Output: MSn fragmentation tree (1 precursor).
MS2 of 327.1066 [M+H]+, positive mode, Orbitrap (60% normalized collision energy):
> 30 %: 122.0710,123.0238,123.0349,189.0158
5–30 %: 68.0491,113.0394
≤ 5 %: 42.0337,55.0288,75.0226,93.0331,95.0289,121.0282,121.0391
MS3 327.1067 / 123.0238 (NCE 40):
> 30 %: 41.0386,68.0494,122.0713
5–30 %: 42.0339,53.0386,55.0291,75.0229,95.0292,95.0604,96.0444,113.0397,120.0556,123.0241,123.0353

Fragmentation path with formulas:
C14H14F3N4O2+, minus C7H10F2N4O gives C7H4FO+
Q: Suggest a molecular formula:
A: C14H13F3N4O2
Q: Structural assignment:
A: O=C(NC1CCCn2ncnc21)c1ccccc1OC(F)(F)F
